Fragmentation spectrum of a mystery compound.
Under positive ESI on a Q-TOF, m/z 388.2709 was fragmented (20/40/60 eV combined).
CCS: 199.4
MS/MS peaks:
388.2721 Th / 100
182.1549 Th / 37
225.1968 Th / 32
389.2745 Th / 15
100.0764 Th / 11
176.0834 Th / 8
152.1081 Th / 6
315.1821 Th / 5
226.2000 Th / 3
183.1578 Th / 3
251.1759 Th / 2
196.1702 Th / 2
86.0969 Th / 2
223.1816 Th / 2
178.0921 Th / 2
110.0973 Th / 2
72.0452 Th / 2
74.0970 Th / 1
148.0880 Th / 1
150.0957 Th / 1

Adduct [M+H]+ -> M = 388.2709 - 1.0073 = 387.2636 Da
Got 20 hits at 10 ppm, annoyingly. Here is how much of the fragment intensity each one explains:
C21H33N5O2 +0.5 ppm, 85%
C18H34FN5O3 -2.4 ppm, 83%
C19H38N3O3P -3.8 ppm, 84%
Best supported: C21H33N5O2, mass error +0.5 ppm, RDBE 8.
Main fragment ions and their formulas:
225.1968 C13H25N2O+, loss of C8H9N3O
182.1549 C11H20NO+, loss of C10H14N4O
176.0834 C9H10N3O+, loss of C12H24N2O
152.1081 C9H14NO+, loss of C12H20N4O
100.0764 C5H10NO+, loss of C16H24N4O
The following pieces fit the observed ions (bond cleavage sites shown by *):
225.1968 *CN1CCC(CCC(=O)N(CC)CC)CC1
176.0834 *Cc1cc(-c2cnn(C)c2C)no1
152.1081 *CN1CCC(CCC(*)=O)CC1
100.0764 *C(=O)N(CC)CC
Everything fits CCN(CC)C(=O)CCC1CCN(Cc2cc(-c3cnn(C)c3C)no2)CC1, a C21H33N5O2 molecule.
